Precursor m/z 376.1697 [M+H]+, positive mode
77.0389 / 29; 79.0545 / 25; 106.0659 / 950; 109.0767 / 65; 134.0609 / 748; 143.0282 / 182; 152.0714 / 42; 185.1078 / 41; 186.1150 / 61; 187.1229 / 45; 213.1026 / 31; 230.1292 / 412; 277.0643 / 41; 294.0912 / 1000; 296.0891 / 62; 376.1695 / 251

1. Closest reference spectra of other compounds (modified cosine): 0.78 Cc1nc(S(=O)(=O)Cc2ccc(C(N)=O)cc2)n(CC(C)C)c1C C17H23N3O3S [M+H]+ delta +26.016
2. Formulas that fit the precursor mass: C19H25N3O3S (+2.0 ppm), C18H30ClNO3S (-2.8 ppm), C16H29ClF3NOS (+3.7 ppm); 81 CHNOPSFCl formulas within 10 ppm
3. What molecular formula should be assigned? C19H25N3O3S
4. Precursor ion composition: C19H26N3O3S+
5. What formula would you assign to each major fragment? 294.0912 C13H16N3O3S+; 143.0282 C5H7N2OS+; 134.0609 C8H8NO+; 109.0767 C6H9N2+; 106.0659 C7H8N+
6. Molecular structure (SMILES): c1cc(C(N)=O)ccc1CS(=O)(=O)c1nc(C)c(C)n1C1CCCCC1
7. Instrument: Bruker timsTOF Pro 2
8. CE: 20/40/60 eV combined
9. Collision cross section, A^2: 184.1
